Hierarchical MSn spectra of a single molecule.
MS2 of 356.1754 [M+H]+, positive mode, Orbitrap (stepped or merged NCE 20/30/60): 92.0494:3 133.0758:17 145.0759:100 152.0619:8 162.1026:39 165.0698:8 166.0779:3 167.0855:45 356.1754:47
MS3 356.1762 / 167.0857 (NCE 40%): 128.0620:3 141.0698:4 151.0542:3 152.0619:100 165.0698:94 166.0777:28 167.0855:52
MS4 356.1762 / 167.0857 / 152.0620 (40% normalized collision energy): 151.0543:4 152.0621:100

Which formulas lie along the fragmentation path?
C23H22N3O+, minus C10H11N3O gives C13H11+, minus CH3 gives C12H8+
Formula	C23H21N3O
Smiles	O=C(NCCc1nc2ccccc2[nH]1)C(c1ccccc1)c1ccccc1
